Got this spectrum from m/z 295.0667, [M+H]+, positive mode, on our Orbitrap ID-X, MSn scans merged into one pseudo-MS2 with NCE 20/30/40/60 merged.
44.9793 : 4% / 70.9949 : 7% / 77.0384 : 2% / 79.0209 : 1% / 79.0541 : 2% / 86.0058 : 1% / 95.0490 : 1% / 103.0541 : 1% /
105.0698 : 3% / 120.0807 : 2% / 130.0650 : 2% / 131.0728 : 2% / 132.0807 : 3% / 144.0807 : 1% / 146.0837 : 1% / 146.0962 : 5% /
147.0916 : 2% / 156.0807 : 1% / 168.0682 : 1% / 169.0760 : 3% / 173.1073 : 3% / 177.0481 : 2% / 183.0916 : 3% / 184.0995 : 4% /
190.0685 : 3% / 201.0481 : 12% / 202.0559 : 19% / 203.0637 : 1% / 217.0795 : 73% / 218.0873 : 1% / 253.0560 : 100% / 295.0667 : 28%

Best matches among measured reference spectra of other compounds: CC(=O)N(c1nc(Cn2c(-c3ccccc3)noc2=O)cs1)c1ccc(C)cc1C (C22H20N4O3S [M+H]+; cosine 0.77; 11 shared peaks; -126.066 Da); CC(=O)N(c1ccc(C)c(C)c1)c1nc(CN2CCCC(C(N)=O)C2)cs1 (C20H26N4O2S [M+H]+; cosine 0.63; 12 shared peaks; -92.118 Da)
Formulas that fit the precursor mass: C14H15ClN2OS (+0.2 ppm), C12H17ClFO3P (+2.2 ppm), C8H16F2O7S (+3.2 ppm); 28 CHNOPSFCl formulas within 5 ppm
MolecularFormula: C14H15ClN2OS
Annotated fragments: 253.0560 C12H14ClN2S+; 217.0795 C12H13N2S+; 202.0559 C11H10N2S+; 201.0481 C11H9N2S+; 146.0962 C10H12N+
Neutral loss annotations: C2H2O (ketene) to 253.0560
Top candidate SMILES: CC(=O)N(c1ccc(C)c(C)c1)c1nc(CCl)cs1
What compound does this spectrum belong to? N-[4-(chloromethyl)-1,3-thiazol-2-yl]-N-(3,4-dimethylphenyl)acetamide
